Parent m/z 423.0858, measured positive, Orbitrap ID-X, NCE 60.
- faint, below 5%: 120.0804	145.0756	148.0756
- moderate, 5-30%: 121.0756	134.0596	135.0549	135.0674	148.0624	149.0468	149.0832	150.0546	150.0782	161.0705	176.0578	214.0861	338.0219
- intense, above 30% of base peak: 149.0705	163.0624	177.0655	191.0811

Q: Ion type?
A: [M+H]+
Q: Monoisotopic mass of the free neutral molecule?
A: 422.0800
Q: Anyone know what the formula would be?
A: C20H20Cl2N2O4
Q: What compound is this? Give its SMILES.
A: CN1C(=O)C(C)(C)COc2cc(NC(=O)COc3ccc(Cl)cc3Cl)ccc21
